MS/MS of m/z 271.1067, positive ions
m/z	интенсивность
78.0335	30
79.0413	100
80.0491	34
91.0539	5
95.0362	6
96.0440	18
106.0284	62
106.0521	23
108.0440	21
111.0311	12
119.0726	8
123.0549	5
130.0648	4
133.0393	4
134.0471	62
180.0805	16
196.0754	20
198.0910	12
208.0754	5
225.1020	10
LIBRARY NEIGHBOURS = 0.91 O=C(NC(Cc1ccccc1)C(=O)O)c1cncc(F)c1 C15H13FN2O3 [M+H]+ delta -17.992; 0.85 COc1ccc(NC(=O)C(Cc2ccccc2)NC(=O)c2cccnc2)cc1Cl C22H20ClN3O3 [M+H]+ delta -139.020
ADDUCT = [M+H]+
FORMULA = C15H14N2O3
FRAGMENTS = 134.0471 C7H6N2O+; 106.0284 C6H4NO+; 79.0413 C5H5N+
DIAGNOSTIC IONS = 91.0539 = benzyl/tropylium
SMILES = c1cccc(CC(NC(=O)c2cccnc2)C(=O)O)c1
INSTRUMENT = Orbitrap ID-X
COLLISION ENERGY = NCE 60
